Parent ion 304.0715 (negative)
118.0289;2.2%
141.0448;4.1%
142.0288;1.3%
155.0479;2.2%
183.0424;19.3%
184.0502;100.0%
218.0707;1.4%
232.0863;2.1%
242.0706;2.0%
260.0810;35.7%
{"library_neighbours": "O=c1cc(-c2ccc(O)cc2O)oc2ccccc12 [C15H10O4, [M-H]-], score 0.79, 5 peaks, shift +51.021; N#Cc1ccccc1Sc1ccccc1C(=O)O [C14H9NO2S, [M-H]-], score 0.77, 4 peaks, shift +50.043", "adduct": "[M-H]-", "candidate_formulas": "C12H11F4N3O2 (+0.1 ppm), C8H17ClFN3O6 (-0.7 ppm), C11H22Cl2FNOS (+1.5 ppm), C17H11N3O3 (-4.1 ppm); 30 CHNOPSFCl formulas within 5 ppm", "formula": "C17H11N3O3", "smiles": "O=C(O)c1cccc(Nc2ncnc3c2oc2ccccc23)c1", "instrument": "Orbitrap ID-X", "collision_energy": "45% (normalized)"}
